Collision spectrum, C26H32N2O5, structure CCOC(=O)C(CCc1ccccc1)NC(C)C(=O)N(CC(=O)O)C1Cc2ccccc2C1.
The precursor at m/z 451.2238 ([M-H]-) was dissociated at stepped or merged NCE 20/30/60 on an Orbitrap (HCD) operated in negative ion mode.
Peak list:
peakList = [(451.222,999,"C26H31N2O5-"),(86.061,631,"C4H8NO-"),(141.067,530,"C6H9N2O2-"),(217.134,410,"C13H17N2O-"),(289.118,367,"C15H17N2O4-"),(91.055,243,"C7H7-"),(190.087,171,"C11H12NO2-"),(153.067,157,"C7H9N2O2-"),(245.129,144,"C14H17N2O2-"),(139.051,141,"C6H7N2O2-"),(74.024,128,"C2H4NO2-"),(227.118,87,"C14H15N2O-"),(84.045,82,"C4H6NO-"),(113.072,66,"C5H9N2O-"),(115.055,64,"C9H7-"),(146.097,60,"C10H12N-")]
